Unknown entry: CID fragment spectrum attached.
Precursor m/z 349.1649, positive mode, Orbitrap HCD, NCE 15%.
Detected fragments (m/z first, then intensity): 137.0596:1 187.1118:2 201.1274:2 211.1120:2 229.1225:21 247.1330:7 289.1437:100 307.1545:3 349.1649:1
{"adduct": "[M+H]+", "formula": "C19H24O6", "smiles": "CC(=O)OC1CCC(C)C2(C)C(OC(C)=O)c3c(C)coc3C(=O)C12"}
